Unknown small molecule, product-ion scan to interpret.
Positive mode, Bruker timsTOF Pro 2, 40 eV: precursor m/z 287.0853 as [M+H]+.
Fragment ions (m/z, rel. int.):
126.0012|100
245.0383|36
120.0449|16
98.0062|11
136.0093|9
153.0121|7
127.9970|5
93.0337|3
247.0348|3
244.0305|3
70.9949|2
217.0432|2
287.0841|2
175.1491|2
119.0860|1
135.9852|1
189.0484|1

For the [M+H]+ case the neutral comes to 287.0853 - 1.0073 = 286.0780 Da.
How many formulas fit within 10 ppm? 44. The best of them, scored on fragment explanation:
C15H14N2O2S +1.5 ppm, 95%
C12H15FN2O3S -2.5 ppm, 78%
C8H11FN8OS +6.9 ppm, 79%
Selected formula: C15H14N2O2S (error +1.5 ppm, RDBE 10).
MS2 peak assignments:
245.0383 C12H9N2O2S+, loss of propene (C3H6)
153.0121 C6H5N2OS+, loss of C9H10O
136.0093 C6H4N2S+, loss of C9H11O2
93.0337 C6H5O+, loss of C9H10N2OS
Rough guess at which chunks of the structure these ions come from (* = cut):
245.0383 *Oc1ccc(Oc2ncnc3ccsc23)cc1
153.0121 *Oc1ncnc2ccsc12
136.0093 *c1ncnc2ccsc12
Hence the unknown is CC(C)Oc1ccc(Oc2ncnc3ccsc23)cc1, corresponding to C15H14N2O2S.
Alternative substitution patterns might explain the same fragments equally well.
